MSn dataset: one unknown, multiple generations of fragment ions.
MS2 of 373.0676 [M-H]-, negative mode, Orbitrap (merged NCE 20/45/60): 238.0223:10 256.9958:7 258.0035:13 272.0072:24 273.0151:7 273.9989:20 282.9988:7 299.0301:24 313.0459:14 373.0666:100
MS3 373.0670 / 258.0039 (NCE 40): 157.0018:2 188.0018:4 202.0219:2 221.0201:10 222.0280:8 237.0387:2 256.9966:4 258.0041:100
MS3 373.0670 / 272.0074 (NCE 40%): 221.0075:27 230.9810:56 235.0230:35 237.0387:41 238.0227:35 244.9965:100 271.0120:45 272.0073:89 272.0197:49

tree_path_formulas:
C15H13ClF3N4O2-, minus C5H9NO2 gives C10H4ClF3N3-
Q: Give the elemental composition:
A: C15H14ClF3N4O2
Q: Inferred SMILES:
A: Cc1[nH]c2c(N3CCOC(CO)C3)c(C#N)c(C(F)(F)F)nc2c1Cl
